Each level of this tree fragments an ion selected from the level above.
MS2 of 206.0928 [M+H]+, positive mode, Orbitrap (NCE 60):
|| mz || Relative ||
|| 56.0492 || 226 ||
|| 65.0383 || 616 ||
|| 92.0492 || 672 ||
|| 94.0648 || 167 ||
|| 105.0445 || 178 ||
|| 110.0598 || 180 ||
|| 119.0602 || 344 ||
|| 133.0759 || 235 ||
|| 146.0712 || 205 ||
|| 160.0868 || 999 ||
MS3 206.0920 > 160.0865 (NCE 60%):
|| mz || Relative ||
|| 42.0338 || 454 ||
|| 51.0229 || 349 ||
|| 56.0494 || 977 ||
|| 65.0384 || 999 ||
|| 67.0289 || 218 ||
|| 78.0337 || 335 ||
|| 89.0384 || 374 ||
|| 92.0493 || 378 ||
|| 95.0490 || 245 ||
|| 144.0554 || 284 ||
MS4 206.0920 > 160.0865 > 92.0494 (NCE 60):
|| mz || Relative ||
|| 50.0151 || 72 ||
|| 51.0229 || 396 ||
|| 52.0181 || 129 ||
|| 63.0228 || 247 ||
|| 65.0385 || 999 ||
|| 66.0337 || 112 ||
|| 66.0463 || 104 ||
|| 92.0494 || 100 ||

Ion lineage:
C10H12N3O2+ -(CH2O2)-> C9H10N3+
FORMULA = C10H11N3O2
NAME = 1,3,6-trimethyl-1H-pyrazolo[3,4-b]pyridine-5-carboxylic acid
SMILES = Cc1nc2c(cc1C(=O)O)c(C)nn2C
